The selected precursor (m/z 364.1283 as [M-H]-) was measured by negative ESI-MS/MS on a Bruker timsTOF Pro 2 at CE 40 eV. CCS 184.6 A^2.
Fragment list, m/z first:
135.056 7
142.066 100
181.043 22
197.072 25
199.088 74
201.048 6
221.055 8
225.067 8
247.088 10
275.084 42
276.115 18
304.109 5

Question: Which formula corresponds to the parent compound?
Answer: C18H18F3N3O2
Question: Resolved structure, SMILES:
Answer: O=C(CNC(=O)C1CNCC1C(F)(F)F)Nc1cccc2ccccc12
Question: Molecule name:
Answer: rac-N-(naphthalen-1-yl)-2-{[(3R,4R)-4-(trifluoromethyl)pyrrolidin-3-yl]formamido}acetamide
